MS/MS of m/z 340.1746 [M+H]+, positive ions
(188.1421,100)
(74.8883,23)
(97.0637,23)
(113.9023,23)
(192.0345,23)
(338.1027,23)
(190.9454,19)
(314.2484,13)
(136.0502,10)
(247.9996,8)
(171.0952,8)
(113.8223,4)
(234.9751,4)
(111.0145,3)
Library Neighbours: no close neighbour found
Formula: C16H20F3N5
Precursor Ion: C16H21F3N5+
Fragments: 188.1421 C13H18N+
Smiles: Cc1ccc(C)c(C2CCCN2Cc2nnnn2CC(F)(F)F)c1
Instrument: Bruker timsTOF Pro 2
Collision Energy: stepped 20/40/60 eV
Ccs: 247.5
